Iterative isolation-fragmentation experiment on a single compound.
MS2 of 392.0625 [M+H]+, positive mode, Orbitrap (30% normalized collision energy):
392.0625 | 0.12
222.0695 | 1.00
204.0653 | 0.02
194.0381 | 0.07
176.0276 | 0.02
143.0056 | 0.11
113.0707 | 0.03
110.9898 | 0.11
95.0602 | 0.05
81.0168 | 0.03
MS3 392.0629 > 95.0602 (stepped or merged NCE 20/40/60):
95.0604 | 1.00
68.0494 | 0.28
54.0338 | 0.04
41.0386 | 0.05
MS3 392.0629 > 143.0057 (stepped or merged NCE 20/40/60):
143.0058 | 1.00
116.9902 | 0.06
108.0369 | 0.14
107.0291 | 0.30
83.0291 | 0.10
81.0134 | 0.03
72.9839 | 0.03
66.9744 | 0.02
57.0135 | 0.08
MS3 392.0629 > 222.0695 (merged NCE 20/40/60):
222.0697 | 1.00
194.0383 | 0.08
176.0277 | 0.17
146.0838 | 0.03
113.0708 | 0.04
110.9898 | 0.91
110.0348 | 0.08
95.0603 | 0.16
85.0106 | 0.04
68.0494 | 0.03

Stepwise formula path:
C18H16ClFN3O2S+ -(C13H9ClFNO2S)-> C5H7N2+
C18H16ClFN3O2S+ -(C11H11N3O2S)-> C7H5ClF+
C18H16ClFN3O2S+ -(C8H4ClFO)-> C10H12N3OS+
Formula: C18H15ClFN3O2S
Smiles: O=C(Cc1c(F)cccc1Cl)N1CCC(c2noc(-c3ccsc3)n2)C1
